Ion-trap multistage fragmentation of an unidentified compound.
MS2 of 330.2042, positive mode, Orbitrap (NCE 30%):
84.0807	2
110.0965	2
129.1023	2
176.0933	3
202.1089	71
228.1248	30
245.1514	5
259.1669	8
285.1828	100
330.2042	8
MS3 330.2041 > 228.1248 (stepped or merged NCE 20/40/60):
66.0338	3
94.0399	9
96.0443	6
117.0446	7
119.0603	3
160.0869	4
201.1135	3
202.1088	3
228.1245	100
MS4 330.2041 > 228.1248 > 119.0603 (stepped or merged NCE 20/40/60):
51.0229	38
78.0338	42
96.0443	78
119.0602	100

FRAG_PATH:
C16H24N7O+ -(C4H10N2O)-> C12H14N5+ -(C5H7N3)-> C7H7N2+
Adduct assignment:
[M+H]+
What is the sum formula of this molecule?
C16H23N7O
Candidate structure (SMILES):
Cc1cc(-n2cccn2)nc(N2CCN(C(C)(C)C(N)=O)CC2)n1
